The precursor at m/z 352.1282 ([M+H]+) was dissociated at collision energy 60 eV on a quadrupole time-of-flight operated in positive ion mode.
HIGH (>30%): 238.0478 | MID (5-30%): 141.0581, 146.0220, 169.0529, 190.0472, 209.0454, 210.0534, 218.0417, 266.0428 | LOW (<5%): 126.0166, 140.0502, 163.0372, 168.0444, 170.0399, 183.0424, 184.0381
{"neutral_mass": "351.1195", "formula": "C17H16F3N3O2", "rdbe": "10", "groups": "amide, primary amine, benzene ring, pyridine, pyrrolidine, trifluoromethyl", "smiles": "NC1CCN(C(=O)c2ccc(Oc3ccc(C(F)(F)F)cn3)cc2)C1"}
